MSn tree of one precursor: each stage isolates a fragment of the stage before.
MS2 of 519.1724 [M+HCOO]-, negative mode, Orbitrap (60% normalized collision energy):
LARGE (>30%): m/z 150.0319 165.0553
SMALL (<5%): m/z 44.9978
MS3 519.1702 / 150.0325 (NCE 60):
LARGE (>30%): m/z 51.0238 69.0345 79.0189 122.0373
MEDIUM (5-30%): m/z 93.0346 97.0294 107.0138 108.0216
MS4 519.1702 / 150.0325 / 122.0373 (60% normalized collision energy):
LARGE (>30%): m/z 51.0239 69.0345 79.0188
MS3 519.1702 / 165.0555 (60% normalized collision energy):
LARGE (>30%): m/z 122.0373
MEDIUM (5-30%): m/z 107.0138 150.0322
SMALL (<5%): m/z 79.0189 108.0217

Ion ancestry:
C22H31O14-, minus C14H25O11 gives C8H6O3-, minus CO gives C7H6O2-
C22H31O14-, minus C13H22O11 gives C9H9O3-
Assigned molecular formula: C21H30O12. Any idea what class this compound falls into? Organic oxygen compounds > Organooxygen compounds > Carbohydrates and carbohydrate conjugates. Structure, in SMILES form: OC1C(O)C(COC2OC(C)C(O)C(O)C2O)OC(Oc2ccc(C(C)=O)cc2OC)C1O.
